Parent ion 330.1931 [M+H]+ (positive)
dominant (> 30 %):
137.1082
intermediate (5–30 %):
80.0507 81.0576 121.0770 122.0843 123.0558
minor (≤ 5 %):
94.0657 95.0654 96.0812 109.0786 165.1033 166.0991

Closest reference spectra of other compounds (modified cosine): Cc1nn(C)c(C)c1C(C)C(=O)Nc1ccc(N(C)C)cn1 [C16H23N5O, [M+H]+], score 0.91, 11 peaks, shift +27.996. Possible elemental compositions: C11H29Cl2N7 (-1.0 ppm), C17H23N5O2 (+2.0 ppm), C16H27NO6 (+6.0 ppm), C14H27N5O2S (-8.3 ppm), C10H28N5O5P (+9.2 ppm); 26 CHNOPSFCl formulas within 10 ppm. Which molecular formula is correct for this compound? C17H23N5O2. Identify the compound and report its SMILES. Cc1nn(C)c(C)c1C(C)C(=O)Nc1ccc(C(=O)N(C)C)cn1. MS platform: Bruker timsTOF Pro 2. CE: 60 eV. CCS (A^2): 187.7.
